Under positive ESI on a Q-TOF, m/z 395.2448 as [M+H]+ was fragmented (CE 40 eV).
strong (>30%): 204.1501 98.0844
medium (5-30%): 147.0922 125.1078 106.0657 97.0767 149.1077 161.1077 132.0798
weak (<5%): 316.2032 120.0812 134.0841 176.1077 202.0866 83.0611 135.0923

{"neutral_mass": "394.2369", "formula": "C23H30N4O2", "groups": "amide, methoxy, tertiary amine, benzene ring, pyridine, piperazine", "smiles": "COc1ccc2c(c1)CCCN2C(=O)CN1CCN(C(C)c2ccccn2)CC1"}
